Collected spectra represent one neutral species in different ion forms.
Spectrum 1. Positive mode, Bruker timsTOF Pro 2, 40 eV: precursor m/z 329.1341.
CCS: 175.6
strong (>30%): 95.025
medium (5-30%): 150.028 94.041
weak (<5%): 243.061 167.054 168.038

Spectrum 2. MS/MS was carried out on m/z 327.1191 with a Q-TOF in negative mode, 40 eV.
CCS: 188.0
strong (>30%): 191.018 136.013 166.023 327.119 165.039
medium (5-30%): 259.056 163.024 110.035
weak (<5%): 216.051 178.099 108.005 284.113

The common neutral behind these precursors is 328.1268 from 329.1341 as [M+H]+, 328.1264 from 327.1191 as [M-H]-.
Formula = C13H15F3N6O
Fragments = from the [M-H]- precursor, 259.056 C8H6F3N6O-; 191.018 C5H2F3N4O-; 165.039 C4H4F3N4-; 163.024 C4H2F3N4-; 136.013 C3HF3N3-
Name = 1-cyclopentyl-N-{[3-(trifluoromethyl)-1H-1,2,4-triazol-5-yl]methyl}-1H-pyrazole-5-carboxamide
Smiles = O=C(NCc1nc(C(F)(F)F)n[nH]1)c1ccnn1C1CCCC1
